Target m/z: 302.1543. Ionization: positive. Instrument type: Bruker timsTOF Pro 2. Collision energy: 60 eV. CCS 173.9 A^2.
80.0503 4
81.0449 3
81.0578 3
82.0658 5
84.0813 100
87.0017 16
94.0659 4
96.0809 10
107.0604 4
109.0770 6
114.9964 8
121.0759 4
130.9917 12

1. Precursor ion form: [M+H]+
2. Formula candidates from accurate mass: C13H23N3O3S (+3.4 ppm), C8H24ClN7OS (+6.2 ppm), C15H24ClNO3 (+8.5 ppm), C13H26ClF2NS (+9.2 ppm); 27 CHNOPSFCl formulas within 10 ppm
3. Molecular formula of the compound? C13H23N3O3S
4. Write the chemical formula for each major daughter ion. 130.9917 C3H3N2O2S+, 114.9964 C3H3N2OS+, 109.0770 C6H9N2+, 96.0809 C6H10N+, 94.0659 C6H8N+, 87.0017 C2H3N2S+, 84.0813 C5H10N+, 82.0658 C5H8N+
5. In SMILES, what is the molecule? C1N(S(=O)(=O)c2cn(C(C)C)cn2)CC(C)OC1(C)C
6. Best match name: 2,2,6-trimethyl-4-{[1-(propan-2-yl)-1H-imidazol-4-yl]sulfonyl}morpholine
